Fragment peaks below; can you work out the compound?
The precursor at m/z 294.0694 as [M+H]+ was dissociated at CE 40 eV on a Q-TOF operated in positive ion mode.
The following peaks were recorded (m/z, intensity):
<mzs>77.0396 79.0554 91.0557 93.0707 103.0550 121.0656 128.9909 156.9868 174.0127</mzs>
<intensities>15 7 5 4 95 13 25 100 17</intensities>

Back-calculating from [M+H]+, 294.0694 - 1.0073 yields a neutral mass of 293.0621 Da.
Filtering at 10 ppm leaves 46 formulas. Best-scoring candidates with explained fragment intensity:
C10H10F3N3O4 -0.7 ppm, 100%
C15H13ClFNO2 +0.8 ppm, 100%
C10H14Cl2FN5 +3.7 ppm, 100%
The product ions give C15H13ClFNO2 and C10H10F3N3O4 the same support; formula: C15H13ClFNO2 (+0.8 ppm, RDBE 9).
Assigned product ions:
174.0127 C7H6ClFNO+, loss of C8H8O
156.9868 C7H3ClFO+, loss of C8H11NO
128.9909 C6H3ClF+, loss of C9H11NO2
Which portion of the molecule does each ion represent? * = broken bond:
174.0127 *NC(=O)c1ccc(F)c(Cl)c1
156.9868 *C(=O)c1ccc(F)c(Cl)c1
128.9909 *c1ccc(F)c(Cl)c1
Answer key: 3-chloro-4-fluoro-N-[(1R)-2-hydroxy-1-phenylethyl]benzamide (C15H13ClFNO2); SMILES O=C(NC(CO)c1ccccc1)c1ccc(F)c(Cl)c1
